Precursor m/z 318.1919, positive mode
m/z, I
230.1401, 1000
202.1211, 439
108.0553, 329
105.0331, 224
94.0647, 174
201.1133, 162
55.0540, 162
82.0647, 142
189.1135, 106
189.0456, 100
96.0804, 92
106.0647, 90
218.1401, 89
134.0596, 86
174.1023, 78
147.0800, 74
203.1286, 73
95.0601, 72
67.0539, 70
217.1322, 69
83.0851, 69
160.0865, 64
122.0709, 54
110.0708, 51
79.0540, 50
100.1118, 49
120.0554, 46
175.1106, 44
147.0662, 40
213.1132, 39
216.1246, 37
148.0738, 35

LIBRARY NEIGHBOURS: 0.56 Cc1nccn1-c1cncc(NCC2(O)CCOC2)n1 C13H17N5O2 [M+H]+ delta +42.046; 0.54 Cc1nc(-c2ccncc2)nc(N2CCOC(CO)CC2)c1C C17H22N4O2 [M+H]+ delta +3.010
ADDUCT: [M+H]+
CANDIDATE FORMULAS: C16H31NOS2 (-0.3 ppm), C16H23N5O2 (-1.7 ppm), C11H26F3N5S (-4.7 ppm); 8 CHNOPSFCl formulas within 5 ppm
FORMULA: C16H23N5O2
PRECURSOR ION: C16H24N5O2+
FRAGMENTS: 230.1401 C12H16N5+; 202.1211 C11H14N4+; 201.1133 C11H13N4+
GROUPS: amide, imidazole, pyrazole
SMILES: CC(C)OCC(=O)Nc1c(-c2cnn(C)c2)nc2n1CCCC2
INSTRUMENT: Orbitrap ID-X
COLLISION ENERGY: NCE 60
